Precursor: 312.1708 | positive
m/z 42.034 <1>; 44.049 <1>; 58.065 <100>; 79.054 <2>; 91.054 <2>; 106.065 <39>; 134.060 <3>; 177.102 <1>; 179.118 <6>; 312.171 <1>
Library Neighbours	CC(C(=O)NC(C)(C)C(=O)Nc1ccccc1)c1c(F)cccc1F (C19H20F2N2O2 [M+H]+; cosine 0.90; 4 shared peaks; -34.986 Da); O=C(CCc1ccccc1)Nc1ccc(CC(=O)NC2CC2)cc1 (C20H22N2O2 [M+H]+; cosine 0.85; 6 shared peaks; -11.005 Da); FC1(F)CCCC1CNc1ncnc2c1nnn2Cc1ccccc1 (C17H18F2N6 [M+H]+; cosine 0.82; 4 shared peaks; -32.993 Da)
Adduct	[M]+
Formula	C18H22N3O2+
Fragments	179.118 C10H15N2O+, 134.060 C8H8NO+, 106.065 C7H8N+, 58.065 C3H8N+
Class	Carboxylic acids and derivatives / Amino acids, peptides, and analogues
Smiles	C[N+](C)(CC(=O)Nc1ccccc1)CC(=O)Nc1ccccc1
Name	Carcainium
Instrument	Orbitrap ID-X
Collision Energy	NCE 45
